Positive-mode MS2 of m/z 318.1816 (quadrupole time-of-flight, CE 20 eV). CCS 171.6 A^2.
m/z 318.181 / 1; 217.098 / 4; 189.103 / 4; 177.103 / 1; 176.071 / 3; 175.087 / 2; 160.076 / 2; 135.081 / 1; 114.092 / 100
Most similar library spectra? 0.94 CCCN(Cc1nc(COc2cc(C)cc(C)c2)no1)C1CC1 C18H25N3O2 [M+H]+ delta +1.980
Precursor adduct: [M+H]+
Formula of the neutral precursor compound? C17H23N3O3
Structure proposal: Cc1cc(C)cc(OCc2noc(CN(CCO)C3CC3)n2)c1
